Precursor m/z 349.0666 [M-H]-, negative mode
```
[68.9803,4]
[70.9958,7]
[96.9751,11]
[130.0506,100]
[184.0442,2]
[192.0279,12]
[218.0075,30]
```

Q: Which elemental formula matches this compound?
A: C16H15FN2O4S
Q: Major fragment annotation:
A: 192.0279 C10H7FNS-; 130.0506 C5H8NO3-; 68.9803 C3HS-
Q: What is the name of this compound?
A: 4-{2-[2-(3-fluorophenyl)-1,3-thiazol-4-yl]acetyl}morpholine-3-carboxylic acid
Q: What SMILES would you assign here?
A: O=C(O)C1COCCN1C(=O)Cc1csc(-c2cccc(F)c2)n1
Q: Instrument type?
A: Bruker timsTOF Pro 2
Q: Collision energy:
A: 40 eV
Q: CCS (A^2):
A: 185.3
